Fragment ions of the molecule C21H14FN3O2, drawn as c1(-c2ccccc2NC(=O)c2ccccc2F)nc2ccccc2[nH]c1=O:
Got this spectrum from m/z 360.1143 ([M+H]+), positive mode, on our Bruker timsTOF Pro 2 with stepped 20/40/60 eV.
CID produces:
MAJOR (>30%) | 123.0244 [C7H4FO+]
MODERATE (5-30%) | 95.0292 [C6H4F+]	220.0872 [C14H10N3+]	342.1036 [C21H13FN3O+]	360.1144 [C21H15FN3O2+]
MINOR (<5%) | 74.0150	75.0228 [C6H3+]	221.0756
